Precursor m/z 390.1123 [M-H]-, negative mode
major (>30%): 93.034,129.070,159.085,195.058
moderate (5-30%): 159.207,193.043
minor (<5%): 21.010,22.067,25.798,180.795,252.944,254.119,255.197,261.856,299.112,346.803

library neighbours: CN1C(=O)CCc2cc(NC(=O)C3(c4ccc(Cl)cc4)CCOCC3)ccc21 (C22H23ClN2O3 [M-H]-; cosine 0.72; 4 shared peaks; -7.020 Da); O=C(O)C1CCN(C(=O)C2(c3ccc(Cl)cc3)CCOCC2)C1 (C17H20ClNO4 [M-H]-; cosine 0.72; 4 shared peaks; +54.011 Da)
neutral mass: 391.1187
formula: C20H22ClNO5
precursor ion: C20H21ClNO5-
fragments: 195.058 C11H12ClO-; 129.070 C10H9-; 93.034 C6H5O-
smiles: Cc1oc(CN(C)C(=O)C2(c3ccc(Cl)cc3)CCOCC2)cc1C(=O)O
instrument: Bruker timsTOF Pro 2
collision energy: 60 eV
ccs: 205.7
